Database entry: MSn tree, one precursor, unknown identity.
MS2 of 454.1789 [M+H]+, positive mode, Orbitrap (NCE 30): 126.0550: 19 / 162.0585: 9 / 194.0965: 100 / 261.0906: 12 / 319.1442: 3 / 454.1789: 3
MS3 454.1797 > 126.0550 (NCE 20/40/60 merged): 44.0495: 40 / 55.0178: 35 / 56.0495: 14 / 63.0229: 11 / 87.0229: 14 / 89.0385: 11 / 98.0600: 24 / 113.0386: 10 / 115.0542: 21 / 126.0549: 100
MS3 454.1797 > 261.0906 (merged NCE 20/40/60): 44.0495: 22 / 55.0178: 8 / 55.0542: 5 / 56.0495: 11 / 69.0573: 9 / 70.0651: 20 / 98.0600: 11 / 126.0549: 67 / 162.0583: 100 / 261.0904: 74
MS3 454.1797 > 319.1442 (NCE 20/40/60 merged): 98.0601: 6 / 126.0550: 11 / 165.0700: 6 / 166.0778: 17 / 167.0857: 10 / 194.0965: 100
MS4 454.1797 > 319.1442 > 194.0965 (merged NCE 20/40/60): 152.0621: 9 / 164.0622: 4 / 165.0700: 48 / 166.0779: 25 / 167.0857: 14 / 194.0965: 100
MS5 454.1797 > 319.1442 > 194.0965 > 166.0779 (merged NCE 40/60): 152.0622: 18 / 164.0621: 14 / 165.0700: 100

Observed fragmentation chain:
C24H28N3O4S+ -(C18H20N2O2S)-> C6H8NO2+
C24H28N3O4S+ -(C14H11N)-> C10H17N2O4S+
C24H28N3O4S+ -(C4H9NO2S)-> C20H19N2O2+ -(C6H7NO2)-> C14H12N+ -(CH2N)-> C13H10+
Formula: C24H27N3O4S
Smiles: O=C(NCCN1CCS(=O)(=O)CC1)C1CC(=O)N(c2ccc3c(c2)Cc2ccccc2-3)C1
